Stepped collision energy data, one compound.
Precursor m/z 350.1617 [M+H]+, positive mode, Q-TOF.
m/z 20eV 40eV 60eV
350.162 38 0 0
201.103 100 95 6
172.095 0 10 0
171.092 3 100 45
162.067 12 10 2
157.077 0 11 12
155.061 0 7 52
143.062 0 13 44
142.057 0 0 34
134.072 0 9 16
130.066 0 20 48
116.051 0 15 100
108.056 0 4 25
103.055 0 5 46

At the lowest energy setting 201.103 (C12H13N2O+) is the base peak; at the highest, 116.051 (C8H6N+) is.
FRAGMENTS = 201.103 C12H13N2O+, 171.092 C11H11N2+, 162.067 C8H8N3O+, 157.077 C10H9N2+, 155.061 C10H7N2+, 143.062 C9H7N2+, 134.072 C7H8N3+, 130.066 C9H8N+
FORMULA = C19H19N5O2
SMILES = n1(C)cc(-c2cc(CN3CCOC(c4cccc(C#N)c4)C3)on2)cn1
